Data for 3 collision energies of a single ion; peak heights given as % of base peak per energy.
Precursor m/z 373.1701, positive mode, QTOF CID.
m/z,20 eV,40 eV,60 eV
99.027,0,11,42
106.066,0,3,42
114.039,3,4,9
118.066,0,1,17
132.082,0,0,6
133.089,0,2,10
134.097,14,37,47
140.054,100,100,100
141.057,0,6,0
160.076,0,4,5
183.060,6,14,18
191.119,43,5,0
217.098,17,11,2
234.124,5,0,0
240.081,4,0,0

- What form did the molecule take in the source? [M+H]+
- Annotated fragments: 217.098 C12H13N2O2+; 191.119 C11H15N2O+; 183.060 C8H11N2OS+; 140.054 C7H10NS+; 134.097 C9H12N+; 118.066 C8H8N+; 106.066 C7H8N+
- Give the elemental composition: C19H24N4O2S
- Any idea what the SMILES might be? Cc1nc(C)c(C(C)NC(=O)NCC(=O)N2CCCc3ccccc32)s1
- Name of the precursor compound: 3-[1-(2,4-dimethyl-1,3-thiazol-5-yl)ethyl]-1-[2-oxo-2-(1,2,3,4-tetrahydroquinolin-1-yl)ethyl]urea
